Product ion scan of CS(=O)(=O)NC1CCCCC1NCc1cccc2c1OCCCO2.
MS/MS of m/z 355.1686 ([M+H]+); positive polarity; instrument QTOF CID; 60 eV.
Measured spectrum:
65.039,2
77.039,35
79.054,22
91.054,12
93.034,4
95.049,4
105.034,13
105.070,3
107.050,19
107.086,2
115.055,9
117.070,10
122.036,4
123.044,14
127.054,2
135.045,100
148.052,2
163.076,20
Ion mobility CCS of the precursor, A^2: 179.8
